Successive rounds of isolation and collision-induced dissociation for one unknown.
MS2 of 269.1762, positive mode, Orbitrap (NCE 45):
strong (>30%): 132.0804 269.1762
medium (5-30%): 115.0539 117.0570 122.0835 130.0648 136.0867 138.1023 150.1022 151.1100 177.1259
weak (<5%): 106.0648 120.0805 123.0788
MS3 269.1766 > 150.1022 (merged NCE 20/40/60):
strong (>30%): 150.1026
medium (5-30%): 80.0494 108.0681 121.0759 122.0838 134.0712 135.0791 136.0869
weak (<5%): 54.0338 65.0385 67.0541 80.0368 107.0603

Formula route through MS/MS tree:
C16H21N4+ -(C8H9N)-> C8H12N3+
Q: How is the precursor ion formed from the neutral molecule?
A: [M+H]+
Q: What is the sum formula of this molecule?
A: C16H20N4
Q: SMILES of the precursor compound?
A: CC(C)c1cc(N2CCCC2c2cccnc2)ncn1
